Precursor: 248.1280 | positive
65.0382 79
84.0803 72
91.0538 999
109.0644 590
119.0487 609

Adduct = [M+H]+
Neutral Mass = 247.1208
Candidate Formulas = C12H19F2NS (+0.4 ppm), C14H17NO3 (-0.5 ppm), C9H18ClN5O (+3.0 ppm); 6 CHNOPSFCl formulas within 5 ppm
Formula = C14H17NO3
Fragments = 119.0487 C8H7O+, 91.0538 C7H7+, 84.0803 C5H10N+, 65.0382 C5H5+
Name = 1-(3-METHYLBENZOYL)PIPERIDINE-2-CARBOXYLIC ACID
Smiles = Cc1cccc(C(=O)N2CCCCC2C(=O)O)c1
Instrument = Orbitrap ID-X
Collision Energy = 60% (normalized)
